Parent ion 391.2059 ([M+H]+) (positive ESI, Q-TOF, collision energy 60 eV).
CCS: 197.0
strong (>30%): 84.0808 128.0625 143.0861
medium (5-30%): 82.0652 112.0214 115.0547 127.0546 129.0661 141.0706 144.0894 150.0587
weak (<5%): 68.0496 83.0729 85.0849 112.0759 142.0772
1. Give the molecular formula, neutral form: C21H30N2O3S
2. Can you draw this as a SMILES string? CCCCS(=O)(=O)N1CCC(C(=O)N2CC3CCC2c2ccccc23)CC1
